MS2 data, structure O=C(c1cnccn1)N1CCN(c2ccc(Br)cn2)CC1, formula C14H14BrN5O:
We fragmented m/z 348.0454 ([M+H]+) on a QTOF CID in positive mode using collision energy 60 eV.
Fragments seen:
79.0295 100 C4H3N2+
106.0402 52 C5H4N3+
107.0240 11 C5H3N2O+
119.0606 27 C7H7N2+
150.0660 6 C7H8N3O+
155.9446 46 C5H3BrN+
171.9759 7
172.9705 10 C5H6BrN2+
196.9715 9 C7H6BrN2+
198.9867 29 C7H8BrN2+
